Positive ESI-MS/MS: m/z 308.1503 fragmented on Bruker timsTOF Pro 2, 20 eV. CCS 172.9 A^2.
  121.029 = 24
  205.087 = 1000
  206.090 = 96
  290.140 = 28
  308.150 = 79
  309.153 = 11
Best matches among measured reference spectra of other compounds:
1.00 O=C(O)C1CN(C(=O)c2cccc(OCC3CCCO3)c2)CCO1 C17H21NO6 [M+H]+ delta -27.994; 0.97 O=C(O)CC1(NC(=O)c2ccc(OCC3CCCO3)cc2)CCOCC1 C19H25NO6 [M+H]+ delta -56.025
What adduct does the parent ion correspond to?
[M+H]+
Proposed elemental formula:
C16H21NO5
Fragment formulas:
205.087 C12H13O3+
SMILES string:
O1CCCC1COc1cccc(C(=O)N(C)CCC(=O)O)c1
